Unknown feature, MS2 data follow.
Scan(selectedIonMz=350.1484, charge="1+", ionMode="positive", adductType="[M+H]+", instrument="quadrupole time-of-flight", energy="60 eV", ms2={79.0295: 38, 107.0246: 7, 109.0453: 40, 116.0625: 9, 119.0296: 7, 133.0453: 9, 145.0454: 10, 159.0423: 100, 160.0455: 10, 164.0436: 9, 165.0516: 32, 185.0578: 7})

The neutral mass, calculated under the [M+H]+ assumption, is 350.1484 - 1.0073 = 349.1411 Da.
formula_candidates=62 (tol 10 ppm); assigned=C18H18F3N3O; error=+2.7 ppm; rdbe=10
Interpreting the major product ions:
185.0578 C10H8F3+, loss of C8H11N3O
165.0516 C10H7F2+, loss of C8H12FN3O
159.0423 C8H6F3+, loss of C10H13N3O
109.0453 C7H6F+, loss of C11H13F2N3O
79.0295 C4H3N2+, loss of C14H16F3NO
Portions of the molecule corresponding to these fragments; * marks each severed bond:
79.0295 *c1cnccn1
What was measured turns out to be O=C(NCC1(c2cccc(C(F)(F)F)c2)CCCC1)c1cnccn1, i.e. C18H18F3N3O.
